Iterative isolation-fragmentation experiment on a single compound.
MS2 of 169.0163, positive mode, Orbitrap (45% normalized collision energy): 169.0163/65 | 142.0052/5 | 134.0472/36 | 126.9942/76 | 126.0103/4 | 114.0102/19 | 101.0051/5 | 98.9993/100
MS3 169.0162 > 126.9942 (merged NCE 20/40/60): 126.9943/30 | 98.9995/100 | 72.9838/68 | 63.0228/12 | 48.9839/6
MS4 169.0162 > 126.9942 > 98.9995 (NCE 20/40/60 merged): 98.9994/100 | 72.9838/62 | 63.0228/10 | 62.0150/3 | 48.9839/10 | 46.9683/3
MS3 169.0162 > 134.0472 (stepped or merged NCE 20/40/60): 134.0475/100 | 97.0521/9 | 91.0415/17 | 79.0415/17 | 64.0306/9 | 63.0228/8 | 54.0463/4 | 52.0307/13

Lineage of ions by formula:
C7H6ClN2O+ -(CH2N2)-> C6H4ClO+ -(CO)-> C5H4Cl+
C7H6ClN2O+ -(Cl)-> C7H6N2O+
Q: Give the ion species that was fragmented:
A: [M+H]+
Q: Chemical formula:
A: C7H5ClN2O
Q: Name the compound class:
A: Benzoxazoles
Q: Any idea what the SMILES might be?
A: Nc1nc2cc(Cl)ccc2o1
Q: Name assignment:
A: Zoxazolamine
